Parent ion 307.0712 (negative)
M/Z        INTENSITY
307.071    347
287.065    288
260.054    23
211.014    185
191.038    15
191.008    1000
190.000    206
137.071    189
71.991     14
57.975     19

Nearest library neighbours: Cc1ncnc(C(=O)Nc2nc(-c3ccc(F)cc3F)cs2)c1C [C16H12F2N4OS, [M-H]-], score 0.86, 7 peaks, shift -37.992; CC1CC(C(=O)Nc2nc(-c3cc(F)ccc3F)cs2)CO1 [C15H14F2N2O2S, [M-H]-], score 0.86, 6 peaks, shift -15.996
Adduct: [M-H]-
Suggest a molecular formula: C15H14F2N2OS
Main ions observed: 287.065 C15H12FN2OS-; 211.014 C9H5F2N2S-; 191.008 C9H4FN2S-; 190.000 C9H3FN2S-
Best-matching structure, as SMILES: O=C(Nc1nc(-c2ccc(F)cc2F)cs1)C1CCCC1
Instrument: Orbitrap ID-X
Energy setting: NCE 45%
